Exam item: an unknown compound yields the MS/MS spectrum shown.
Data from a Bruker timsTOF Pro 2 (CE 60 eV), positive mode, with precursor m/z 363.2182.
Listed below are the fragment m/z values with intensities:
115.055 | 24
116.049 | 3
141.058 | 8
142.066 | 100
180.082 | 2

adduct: [M+H]+
formula: C22H26N4O
smiles: CN(C)Cc1cc(OC2CCN(Cc3cccc4cnccc34)C2)ccn1
